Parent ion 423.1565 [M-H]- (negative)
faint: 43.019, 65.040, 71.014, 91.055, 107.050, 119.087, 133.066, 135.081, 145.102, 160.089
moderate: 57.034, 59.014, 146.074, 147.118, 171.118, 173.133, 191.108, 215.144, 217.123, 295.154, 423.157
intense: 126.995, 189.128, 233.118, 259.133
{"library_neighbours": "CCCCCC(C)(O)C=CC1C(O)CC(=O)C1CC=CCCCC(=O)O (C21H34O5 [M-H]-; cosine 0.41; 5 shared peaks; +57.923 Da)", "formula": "C22H29ClO6", "fragments": "259.133 C16H19O3-, 233.118 C14H17O3-, 217.123 C14H17O2-, 189.128 C13H17O-, 126.995 C6H4ClO-", "diagnostic_ions": "59.014 = acetate or sugar cross-ring ion", "class": "Lipids and lipid-like molecules > Fatty Acyls > Eicosanoids", "groups": "carboxylic acid, alcohol, benzene ring, aryl chloride", "smiles": "O=C(O)CCCC=CCC1C(O)CC(O)C1C=CC(O)COc1cccc(Cl)c1", "name": "cloprostenol", "instrument": "Orbitrap ID-X, MSn scans merged into one pseudo-MS2", "collision_energy": "NCE 20/30/40/60 merged"}
